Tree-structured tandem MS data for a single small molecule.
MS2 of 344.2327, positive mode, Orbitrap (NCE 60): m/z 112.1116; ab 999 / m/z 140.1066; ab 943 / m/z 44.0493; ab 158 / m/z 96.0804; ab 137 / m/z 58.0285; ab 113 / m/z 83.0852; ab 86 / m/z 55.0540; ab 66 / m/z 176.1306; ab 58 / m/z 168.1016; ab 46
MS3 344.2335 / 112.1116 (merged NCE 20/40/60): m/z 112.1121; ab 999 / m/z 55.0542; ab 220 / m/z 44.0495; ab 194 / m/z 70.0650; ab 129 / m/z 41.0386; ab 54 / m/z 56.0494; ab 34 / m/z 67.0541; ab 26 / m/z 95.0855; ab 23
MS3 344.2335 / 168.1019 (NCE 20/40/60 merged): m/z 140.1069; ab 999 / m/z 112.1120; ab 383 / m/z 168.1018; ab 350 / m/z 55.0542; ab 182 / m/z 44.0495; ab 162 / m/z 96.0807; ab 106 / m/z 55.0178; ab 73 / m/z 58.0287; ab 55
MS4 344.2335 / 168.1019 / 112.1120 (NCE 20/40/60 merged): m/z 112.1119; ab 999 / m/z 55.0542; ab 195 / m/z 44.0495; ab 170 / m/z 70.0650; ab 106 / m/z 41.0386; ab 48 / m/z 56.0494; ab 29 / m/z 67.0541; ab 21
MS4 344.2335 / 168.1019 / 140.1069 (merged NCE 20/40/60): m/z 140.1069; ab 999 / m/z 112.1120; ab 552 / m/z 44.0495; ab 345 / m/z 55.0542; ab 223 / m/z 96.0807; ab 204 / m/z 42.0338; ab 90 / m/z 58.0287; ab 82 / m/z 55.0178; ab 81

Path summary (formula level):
C20H30N3O2+, minus C13H16N2O2 gives C7H14N+
C20H30N3O2+, minus C11H16N2 gives C9H14NO2+, minus C2O2 gives C7H14N+
C20H30N3O2+, minus C11H16N2 gives C9H14NO2+, minus CO gives C8H14NO+
Give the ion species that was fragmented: [M+H]+
Best-fit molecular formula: C20H29N3O2
Give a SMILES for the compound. O=C1CCCCCCN1CC(=O)N1CCCCCC1c1ccncc1
